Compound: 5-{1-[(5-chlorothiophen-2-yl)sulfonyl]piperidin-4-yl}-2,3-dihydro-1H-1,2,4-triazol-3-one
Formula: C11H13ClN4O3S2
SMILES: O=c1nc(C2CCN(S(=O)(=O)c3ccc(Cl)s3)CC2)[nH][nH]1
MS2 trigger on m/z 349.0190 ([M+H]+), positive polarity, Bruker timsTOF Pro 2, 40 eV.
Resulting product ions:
strong (>30%): 82.0658 104.9565 112.0509 132.9518 138.0672 140.0700 153.0777 167.0935 180.9186 231.0552
medium (5-30%): 72.9855 83.0735 86.0360 109.0768 116.9565 125.0589 136.0517 139.0618 150.0666 151.0751
CCS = 174.5
